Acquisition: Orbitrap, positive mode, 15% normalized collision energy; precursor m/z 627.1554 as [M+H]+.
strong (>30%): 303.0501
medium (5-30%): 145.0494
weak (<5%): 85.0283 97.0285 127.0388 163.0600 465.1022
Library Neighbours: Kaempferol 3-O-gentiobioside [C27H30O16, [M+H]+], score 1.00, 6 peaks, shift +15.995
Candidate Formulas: C39H28FO3PS (+0.1 ppm), C27H30O17 (-0.3 ppm), C17H31Cl2F2N10O7P (+3.4 ppm); 555 CHNOPSFCl formulas within 5 ppm
Formula: C27H30O17
Rdbe: 13
Class: Phenylpropanoids and polyketides > Flavonoids
Np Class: Shikimates and Phenylpropanoids / Flavonoids
Groups: phenol; alcohol; glycoside; benzene ring
Smiles: O=c1c(OC2OC(COC3OC(CO)C(O)C(O)C3O)C(O)C(O)C2O)c(-c2ccc(O)c(O)c2)oc2cc(O)cc(O)c12
Name: Quercetin 3-gentiobioside
Reported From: Vicia faba, Vachellia tortilis, Arnica viscosa and 19 more
